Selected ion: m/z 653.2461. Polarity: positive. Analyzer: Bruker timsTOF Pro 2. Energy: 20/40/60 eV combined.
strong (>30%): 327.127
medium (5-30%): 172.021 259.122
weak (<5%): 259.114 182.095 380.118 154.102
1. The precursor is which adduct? [2M+H]+
2. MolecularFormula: C14H16F2N4O3
3. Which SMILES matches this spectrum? CN1C(=O)NC2CN(C(=O)c3ccc(OC(F)F)nc3)CCC21
